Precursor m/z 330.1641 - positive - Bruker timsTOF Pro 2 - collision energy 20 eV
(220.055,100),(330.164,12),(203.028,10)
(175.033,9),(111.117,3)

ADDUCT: [M+H]+
FORMULA: C18H23N3OS
PRECURSOR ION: C18H24N3OS+
SMILES: CC1CCC(C)(NC(=O)Cc2csc(-c3cccnc3)n2)CC1
